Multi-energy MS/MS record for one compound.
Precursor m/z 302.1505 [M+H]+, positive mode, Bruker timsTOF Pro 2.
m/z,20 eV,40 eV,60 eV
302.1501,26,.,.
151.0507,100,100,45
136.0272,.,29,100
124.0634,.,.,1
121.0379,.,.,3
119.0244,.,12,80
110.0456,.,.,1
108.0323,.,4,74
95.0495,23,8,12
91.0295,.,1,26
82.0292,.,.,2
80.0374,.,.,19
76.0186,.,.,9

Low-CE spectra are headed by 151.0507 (C7H7N2O2+); high-CE spectra are headed by 136.0272 (C6H4N2O2+).
Assign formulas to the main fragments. 151.0507 C7H7N2O2+, 136.0272 C6H4N2O2+, 119.0244 C6H3N2O+, 108.0323 C5H4N2O+, 95.0495 C6H7O+, 91.0295 C5H3N2+, 80.0374 C4H4N2+
Predicted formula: C16H19N3O3
Molecule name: 3-cyclopropyl-1-(6-methoxypyridin-3-yl)-3-[(5-methylfuran-2-yl)methyl]urea
Molecular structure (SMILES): COc1ccc(NC(=O)N(Cc2ccc(C)o2)C2CC2)cn1
